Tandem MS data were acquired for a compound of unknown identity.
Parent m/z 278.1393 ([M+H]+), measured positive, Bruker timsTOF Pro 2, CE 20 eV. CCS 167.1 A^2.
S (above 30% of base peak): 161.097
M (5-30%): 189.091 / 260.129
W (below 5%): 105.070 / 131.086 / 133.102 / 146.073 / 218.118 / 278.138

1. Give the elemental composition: C15H19NO4
2. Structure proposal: c1cc(C)c(OC)cc1C1(C(=O)NCCC(=O)O)CC1
